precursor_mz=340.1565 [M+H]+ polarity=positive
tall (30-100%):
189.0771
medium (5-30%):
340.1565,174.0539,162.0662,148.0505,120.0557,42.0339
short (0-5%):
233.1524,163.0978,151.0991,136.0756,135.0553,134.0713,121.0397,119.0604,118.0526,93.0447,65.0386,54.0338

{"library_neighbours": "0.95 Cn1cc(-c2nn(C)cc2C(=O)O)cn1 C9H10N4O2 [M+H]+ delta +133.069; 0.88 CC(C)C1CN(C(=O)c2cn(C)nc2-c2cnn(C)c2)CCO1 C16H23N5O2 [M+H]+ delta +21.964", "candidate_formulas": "C18H18FN5O (-0.9 ppm), C12H26ClN5O2S (-1.0 ppm), C17H22FNO5 (+3.0 ppm); 20 CHNOPSFCl formulas within 5 ppm", "formula": "C18H18FN5O", "rdbe": "12", "smiles": "n1c(-c2cnn(C)c2)c(C(=O)Nc2ccc(F)c(C3CC3)c2)cn1C", "instrument": "Orbitrap ID-X, MSn scans merged into one pseudo-MS2", "collision_energy": "stepped or merged NCE 20/30/40/60"}
